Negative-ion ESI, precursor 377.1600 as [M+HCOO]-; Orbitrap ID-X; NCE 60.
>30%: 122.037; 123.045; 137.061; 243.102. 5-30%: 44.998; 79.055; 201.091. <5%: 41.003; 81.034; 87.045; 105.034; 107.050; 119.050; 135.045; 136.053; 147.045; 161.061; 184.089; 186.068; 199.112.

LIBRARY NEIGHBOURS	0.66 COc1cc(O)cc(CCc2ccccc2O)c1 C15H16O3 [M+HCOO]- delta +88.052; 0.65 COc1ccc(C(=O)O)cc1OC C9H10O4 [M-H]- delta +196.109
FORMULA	C19H24O5
FRAGMENTS	243.102 C15H15O3-, 201.091 C13H13O2-, 137.061 C8H9O2-, 123.045 C7H7O2-, 122.037 C7H6O2-
CLASS	Diphenylethers
SMILES	Cc1cc(O)cc(Oc2cc(C)c(CC(O)C(C)(C)O)c(O)c2)c1
NAME	1-[2-hydroxy-4-(3-hydroxy-5-methylphenoxy)-6-methylphenyl]-3-methylbutane-2,3-diol
